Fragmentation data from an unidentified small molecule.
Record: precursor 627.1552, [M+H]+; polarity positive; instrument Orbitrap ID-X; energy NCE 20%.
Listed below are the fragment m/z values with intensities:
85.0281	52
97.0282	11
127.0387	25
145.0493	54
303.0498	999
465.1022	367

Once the [M+H]+ adduct is accounted for, M = 627.1552 - 1.0073 = 626.1479 Da.
5 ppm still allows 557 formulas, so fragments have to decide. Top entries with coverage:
C24H25ClF6N6O5 0.0 ppm, 100%
C31H24FN6O6P 0.0 ppm, 100%
C25H26N10O6S2 +0.2 ppm, 100%
C21H23FN10O12 -0.3 ppm, 100%
C27H30O17 -0.6 ppm, 100%
Equal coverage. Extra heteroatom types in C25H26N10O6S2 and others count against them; C27H30O17 stands (-0.6 ppm, RDBE 13).
MS2 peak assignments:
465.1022 C21H21O12+, loss of an anhydrohexose (C6H10O5)
303.0498 C15H11O7+, loss of C12H20O10
145.0493 C6H9O4+, loss of C21H22O13
85.0281 C4H5O2+, loss of C23H26O15
Annotated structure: Quercetin 3,4'-diglucoside (C27H30O17), O=c1c(OC2OC(CO)C(O)C(O)C2O)c(-c2ccc(OC3OC(CO)C(O)C(O)C3O)c(O)c2)oc2cc(O)cc(O)c12
Isomers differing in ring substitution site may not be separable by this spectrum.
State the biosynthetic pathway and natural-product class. Shikimates and Phenylpropanoids; Flavonoids
Has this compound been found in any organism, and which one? Crocus antalyensis, Allium cepa, among others
